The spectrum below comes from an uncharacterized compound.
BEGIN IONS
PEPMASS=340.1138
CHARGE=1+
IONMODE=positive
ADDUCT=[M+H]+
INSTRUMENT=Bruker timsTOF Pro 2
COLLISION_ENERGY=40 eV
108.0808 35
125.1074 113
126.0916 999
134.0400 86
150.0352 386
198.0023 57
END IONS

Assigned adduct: [M+H]+. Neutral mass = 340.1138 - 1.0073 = 339.1065 Da.
With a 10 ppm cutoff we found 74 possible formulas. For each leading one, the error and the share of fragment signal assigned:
C10H13F4N7O2 -0.5 ppm, 100%
C11H17F3N5O2P -2.0 ppm, 97%
C13H12F3N7O +2.9 ppm, 100%
C15H18FN3O3S +3.6 ppm, 100%
C13H15F2N7S -3.7 ppm, 97%
In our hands C15H18FN3O3S and C10H13F4N7O2 covered the product ions equally; we went with C15H18FN3O3S (+3.6 ppm, RDBE 8).
Sub-formulas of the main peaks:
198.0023 C8H5FNO2S+, loss of C7H14N2O
134.0400 C8H5FN+, loss of C7H14N2O3S
126.0916 C7H12NO+, loss of C8H7FN2O2S
125.1074 C7H13N2+, loss of C8H6FNO3S
108.0808 C7H10N+, loss of C8H9FN2O3S
Cleavage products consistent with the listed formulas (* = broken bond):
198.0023 *S(=O)(=O)c1c[nH]c2cccc(F)c12
134.0400 *c1c[nH]c2cccc(F)c12
Compound: NC(=O)CC1CCCN(S(=O)(=O)c2c[nH]c3cccc(F)c23)C1; Formula: C15H18FN3O3S
Spatial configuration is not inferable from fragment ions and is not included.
